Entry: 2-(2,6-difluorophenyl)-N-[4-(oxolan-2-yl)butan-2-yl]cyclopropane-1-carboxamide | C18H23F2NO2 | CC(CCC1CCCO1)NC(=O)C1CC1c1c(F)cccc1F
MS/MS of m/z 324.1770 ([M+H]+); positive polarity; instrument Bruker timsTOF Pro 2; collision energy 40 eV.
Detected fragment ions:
tall (>30%):
181.0466 [C10H7F2O+]; 153.0518 [C9H7F2+]; 127.0361 [C7H5F2+]; 133.0454 [C9H6F+]
medium (5-30%):
198.0735 [C10H10F2NO+]; 109.1016 [C8H13+]; 151.0362 [C9H5F2+]; 144.1393 [C8H18NO+]
short (<5%):
127.1121 [C8H15O+]; 81.0698 [C6H9+]; 71.0492 [C4H7O+]; 126.1281 [C8H16N+]
CCS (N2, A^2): 178.0
